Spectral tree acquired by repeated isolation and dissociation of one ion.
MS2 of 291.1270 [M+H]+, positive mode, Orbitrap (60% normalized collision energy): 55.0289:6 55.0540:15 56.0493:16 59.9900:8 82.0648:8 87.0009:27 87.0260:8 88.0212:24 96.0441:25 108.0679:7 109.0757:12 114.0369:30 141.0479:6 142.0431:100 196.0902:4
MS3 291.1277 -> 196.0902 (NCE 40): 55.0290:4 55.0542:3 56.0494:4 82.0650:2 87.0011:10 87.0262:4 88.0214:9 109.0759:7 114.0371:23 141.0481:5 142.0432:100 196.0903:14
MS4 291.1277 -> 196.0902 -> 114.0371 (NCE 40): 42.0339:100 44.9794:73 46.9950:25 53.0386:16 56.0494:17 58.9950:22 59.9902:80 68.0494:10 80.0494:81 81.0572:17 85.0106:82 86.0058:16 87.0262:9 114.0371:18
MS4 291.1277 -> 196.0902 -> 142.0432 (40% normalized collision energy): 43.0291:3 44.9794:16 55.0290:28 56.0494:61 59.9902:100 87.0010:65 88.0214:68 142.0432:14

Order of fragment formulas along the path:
C14H19N4OS+ -(C5H5NO)-> C9H14N3S+ -(C4H6)-> C5H8N3S+
FORMULA: C14H18N4OS
SMILES: CCc1nsc(N2CCC(Oc3ccccn3)CC2)n1
